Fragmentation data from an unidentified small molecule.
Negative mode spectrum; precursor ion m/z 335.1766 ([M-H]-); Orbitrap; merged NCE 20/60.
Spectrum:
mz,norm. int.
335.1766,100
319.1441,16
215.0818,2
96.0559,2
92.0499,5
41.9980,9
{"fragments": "319.1441 C20H19N2O2-, 92.0499 C6H6N-, 41.9980 CNO-", "formula": "C21H24N2O2", "rdbe": "11", "smiles": "CC(C)c1ccc(C(=O)Nc2ccc(C(=O)N3CCCC3)cc2)cc1"}
